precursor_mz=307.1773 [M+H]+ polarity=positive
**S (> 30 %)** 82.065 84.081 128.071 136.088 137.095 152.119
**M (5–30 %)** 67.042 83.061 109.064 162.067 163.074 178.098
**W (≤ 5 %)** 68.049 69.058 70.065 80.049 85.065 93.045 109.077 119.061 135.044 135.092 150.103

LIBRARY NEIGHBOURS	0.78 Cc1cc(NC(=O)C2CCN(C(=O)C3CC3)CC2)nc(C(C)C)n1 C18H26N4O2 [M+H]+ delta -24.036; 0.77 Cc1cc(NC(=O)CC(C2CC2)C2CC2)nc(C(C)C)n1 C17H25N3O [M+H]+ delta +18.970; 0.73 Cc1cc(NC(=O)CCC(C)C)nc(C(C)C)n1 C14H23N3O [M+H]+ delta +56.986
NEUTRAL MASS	306.1692
FORMULA	C15H22N4O3
PRECURSOR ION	C15H23N4O3+
FRAGMENTS	178.098 C9H12N3O+, 162.067 C8H8N3O+, 152.119 C8H14N3+, 136.088 C7H10N3+, 128.071 C6H10NO2+, 84.081 C5H10N+, 83.061 C4H7N2+, 82.065 C5H8N+
DIAGNOSTIC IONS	70.065 = pyrrolinium (proline/pyrrolidine immonium)
SMILES	COC(=O)N1CCCC1C(=O)Nc1cc(C)nc(C(C)C)n1
NAME	methyl 2-{[6-methyl-2-(propan-2-yl)pyrimidin-4-yl]carbamoyl}pyrrolidine-1-carboxylate
INSTRUMENT	Bruker timsTOF Pro 2
COLLISION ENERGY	60 eV
CCS	177.1
